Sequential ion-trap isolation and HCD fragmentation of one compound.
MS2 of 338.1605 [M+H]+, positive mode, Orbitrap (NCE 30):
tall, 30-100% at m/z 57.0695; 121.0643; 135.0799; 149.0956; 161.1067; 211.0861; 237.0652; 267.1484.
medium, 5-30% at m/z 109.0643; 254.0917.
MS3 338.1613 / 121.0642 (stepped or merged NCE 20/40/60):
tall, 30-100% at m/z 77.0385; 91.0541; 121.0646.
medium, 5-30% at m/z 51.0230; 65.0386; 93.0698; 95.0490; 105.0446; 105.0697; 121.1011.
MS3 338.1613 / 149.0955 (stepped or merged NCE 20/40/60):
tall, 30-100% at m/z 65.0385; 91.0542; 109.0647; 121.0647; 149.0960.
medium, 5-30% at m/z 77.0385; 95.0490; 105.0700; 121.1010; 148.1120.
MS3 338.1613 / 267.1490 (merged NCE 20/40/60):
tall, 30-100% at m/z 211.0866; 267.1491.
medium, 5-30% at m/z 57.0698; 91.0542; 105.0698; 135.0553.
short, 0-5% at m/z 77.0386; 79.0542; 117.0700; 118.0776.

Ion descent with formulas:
C18H20N5O2+, minus C8H7N5O gives C10H13O+
1. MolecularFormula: C18H19N5O2
2. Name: 4-[5-(4-tert-butylphenoxy)-1H-tetraazol-1-yl]benzamide
3. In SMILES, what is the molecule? c1cc(-n2nnnc2Oc2ccc(C(C)(C)C)cc2)ccc1C(N)=O
